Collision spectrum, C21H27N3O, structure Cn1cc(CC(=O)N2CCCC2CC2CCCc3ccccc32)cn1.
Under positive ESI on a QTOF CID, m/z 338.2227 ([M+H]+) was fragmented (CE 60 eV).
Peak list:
143.0856:4[C11H11+] 142.0779:3[C11H10+] 131.0859:86[C10H11+] 129.0701:29[C10H9+] 128.0621:16[C10H8+] 127.0550:3[C10H7+] 125.0153:3 123.0556:12[C6H7N2O+] 117.0699:17[C9H9+] 116.0622:22[C9H8+] 115.0543:18[C9H7+] 103.0548:3[C8H7+] 95.0607:65[C5H7N2+] 91.0545:100[C7H7+] 70.0652:10[C4H8N+] 68.0494:4[C4H6N+]
